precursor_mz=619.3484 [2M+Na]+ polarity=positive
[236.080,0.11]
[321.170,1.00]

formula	C17H22N4O
precursor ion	C34H44N8NaO2+
rdbe	9
smiles	CC(NC(=O)N(C)C1CCC1)c1ccccc1-n1cccn1
instrument	Bruker timsTOF Pro 2
collision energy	40 eV
ccs	242.4
